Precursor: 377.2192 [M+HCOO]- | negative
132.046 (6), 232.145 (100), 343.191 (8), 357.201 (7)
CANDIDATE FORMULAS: C18H28N4O2 (-0.7 ppm), C18H36OS2 (+0.7 ppm), C18H33FO2S (+7.4 ppm); 13 CHNOPSFCl formulas within 10 ppm
FORMULA: C18H28N4O2
FRAGMENTS: 232.145 C13H18N3O-; 132.046 C8H6NO-
GROUPS: amide, urea, pyridine, piperidine
NAME: N-tert-butyl-4-[3-(pyridin-4-yl)propanamido]piperidine-1-carboxamide
SMILES: CC(C)(C)NC(=O)N1CCC(NC(=O)CCc2ccncc2)CC1
INSTRUMENT: Bruker timsTOF Pro 2
COLLISION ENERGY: 40 eV
CCS: 195.6
